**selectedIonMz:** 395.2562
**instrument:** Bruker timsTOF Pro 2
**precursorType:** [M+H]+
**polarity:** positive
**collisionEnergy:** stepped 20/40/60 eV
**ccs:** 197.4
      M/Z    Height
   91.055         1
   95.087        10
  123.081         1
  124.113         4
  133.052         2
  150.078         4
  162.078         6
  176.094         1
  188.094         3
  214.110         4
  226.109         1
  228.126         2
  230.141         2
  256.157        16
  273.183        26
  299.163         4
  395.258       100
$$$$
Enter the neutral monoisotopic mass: 394.2481. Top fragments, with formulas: 273.183 C14H21N6+, 256.157 C14H18N5+, 95.087 C7H11+. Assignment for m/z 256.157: C14H18N5+. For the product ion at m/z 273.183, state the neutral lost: C8H10O. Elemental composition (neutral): C22H30N6O. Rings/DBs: 11. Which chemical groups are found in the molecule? amide, aniline nitrogen, piperidine, pyrazole, pyrimidine. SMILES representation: Cn1ncc2c(N3CCC(C4(NC(=O)CC5=CCCCC5)CC4)CC3)ncnc21. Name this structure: 2-(cyclohex-1-en-1-yl)-N-[1-(1-{1-methyl-1H-pyrazolo[3,4-d]pyrimidin-4-yl}piperidin-4-yl)cyclopropyl]acetamide.
